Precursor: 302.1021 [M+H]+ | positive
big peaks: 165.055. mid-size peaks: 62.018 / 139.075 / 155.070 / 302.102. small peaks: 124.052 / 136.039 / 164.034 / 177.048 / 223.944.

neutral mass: 301.0950
formula: C16H15NO5
fragments: 165.055 C9H9O3+, 139.075 C8H11O2+, 136.039 C7H6NO2+, 124.052 C7H8O2+
rdbe: 10
smiles: COc1cc(OC)cc(C(=O)Nc2ccc3c(c2)OCO3)c1
instrument: Orbitrap ID-X
collision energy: NCE 30
